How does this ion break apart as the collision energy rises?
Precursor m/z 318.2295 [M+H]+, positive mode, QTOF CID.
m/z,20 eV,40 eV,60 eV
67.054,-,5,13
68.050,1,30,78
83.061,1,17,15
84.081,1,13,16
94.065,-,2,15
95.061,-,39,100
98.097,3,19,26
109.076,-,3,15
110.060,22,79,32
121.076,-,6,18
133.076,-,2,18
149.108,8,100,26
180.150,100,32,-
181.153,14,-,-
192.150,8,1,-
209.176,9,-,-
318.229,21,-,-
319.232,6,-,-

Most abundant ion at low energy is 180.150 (C10H18N3+); at high energy it is 95.061 (C5H7N2+).
What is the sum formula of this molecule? C17H27N5O. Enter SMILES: Cc1noc(C)c1CNCC1CCCN(C)C1c1ccnn1C.
